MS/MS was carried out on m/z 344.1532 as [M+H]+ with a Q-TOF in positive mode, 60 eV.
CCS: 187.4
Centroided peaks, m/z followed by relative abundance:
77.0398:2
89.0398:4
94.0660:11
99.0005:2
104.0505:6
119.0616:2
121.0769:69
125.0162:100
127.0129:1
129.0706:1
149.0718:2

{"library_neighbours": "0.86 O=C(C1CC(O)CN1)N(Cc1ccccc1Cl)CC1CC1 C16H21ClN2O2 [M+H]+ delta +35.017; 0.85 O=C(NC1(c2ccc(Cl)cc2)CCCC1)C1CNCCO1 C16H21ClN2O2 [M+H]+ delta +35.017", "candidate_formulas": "C19H22ClN3O (+2.3 ppm), C18H22N3O2P (+2.8 ppm), C13H27Cl2N3O3 (+8.7 ppm), C12H27ClN3O4P (+9.2 ppm); 49 CHNOPSFCl formulas within 10 ppm", "formula": "C19H22ClN3O", "fragments": "125.0162 C7H6Cl+; 121.0769 C7H9N2+; 104.0505 C7H6N+; 94.0660 C6H8N+; 89.0398 C7H5+", "smiles": "O=C(NC1(c2ccc(Cl)cc2)CCCC1)C1CCCc2[nH]cnc21"}
